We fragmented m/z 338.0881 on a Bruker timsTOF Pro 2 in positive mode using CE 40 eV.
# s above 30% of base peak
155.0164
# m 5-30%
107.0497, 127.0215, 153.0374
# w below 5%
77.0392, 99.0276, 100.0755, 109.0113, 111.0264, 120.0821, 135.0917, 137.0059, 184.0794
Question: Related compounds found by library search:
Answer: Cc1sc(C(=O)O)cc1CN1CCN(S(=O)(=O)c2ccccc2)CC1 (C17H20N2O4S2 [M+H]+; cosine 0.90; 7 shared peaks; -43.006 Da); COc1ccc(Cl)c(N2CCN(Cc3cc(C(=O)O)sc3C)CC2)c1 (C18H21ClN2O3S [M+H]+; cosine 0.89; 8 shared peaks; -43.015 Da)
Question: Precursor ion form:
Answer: [M+H]+
Question: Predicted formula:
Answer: C16H19NO3S2
Question: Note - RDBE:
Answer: 8
Question: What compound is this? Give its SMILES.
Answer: Cc1sc(C(=O)O)cc1CN(C)Cc1ccc(S(C)=O)cc1
Question: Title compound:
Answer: 4-({[(4-methanesulfinylphenyl)methyl](methyl)amino}methyl)-5-methylthiophene-2-carboxylic acid
